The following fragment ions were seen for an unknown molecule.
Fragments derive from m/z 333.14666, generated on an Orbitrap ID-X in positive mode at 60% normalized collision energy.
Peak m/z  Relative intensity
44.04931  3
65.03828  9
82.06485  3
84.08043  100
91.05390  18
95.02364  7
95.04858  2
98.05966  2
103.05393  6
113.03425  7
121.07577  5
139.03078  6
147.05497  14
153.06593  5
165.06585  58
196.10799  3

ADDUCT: [M+H]+
NEUTRAL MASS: 332.1404
PRECURSOR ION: C17H22ClN4O+
FRAGMENTS: 147.05497 C8H7N2O+, 139.03078 C8H8Cl+, 121.07577 C7H9N2+, 103.05393 C8H7+, 95.02364 C4H3N2O+, 91.05390 C7H7+, 84.08043 C5H10N+, 65.03828 C5H5+
DIAGNOSTIC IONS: 91.05390 = benzyl/tropylium
FORMULA: C17H21ClN4O
RDBE: 9
GROUPS: amide; tertiary amine; benzene ring; pyrrolidine; pyrazole; aryl chloride
SMILES: [nH]1nc(C(=O)NCCc2ccc(Cl)cc2)cc1C1CCCN1C
